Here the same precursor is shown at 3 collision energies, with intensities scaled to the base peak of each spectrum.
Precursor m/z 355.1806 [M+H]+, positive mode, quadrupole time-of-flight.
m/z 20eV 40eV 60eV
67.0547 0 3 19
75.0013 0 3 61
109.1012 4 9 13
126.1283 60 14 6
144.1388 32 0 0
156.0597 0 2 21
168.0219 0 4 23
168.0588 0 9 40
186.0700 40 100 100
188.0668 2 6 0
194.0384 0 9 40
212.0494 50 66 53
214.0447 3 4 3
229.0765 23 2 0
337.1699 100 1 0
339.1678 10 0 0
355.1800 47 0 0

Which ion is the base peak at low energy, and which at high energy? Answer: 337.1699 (C16H25N4O2S+) and 186.0700 (C7H12N3OS+), respectively.
- Chemical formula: C16H26N4O3S
- Annotation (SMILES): O=C(NCC1(O)CCCCCC1)Nc1nnc(C2CCOCC2)s1
- Can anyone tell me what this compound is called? 1-[(1-hydroxycycloheptyl)methyl]-3-[5-(oxan-4-yl)-1,3,4-thiadiazol-2-yl]urea
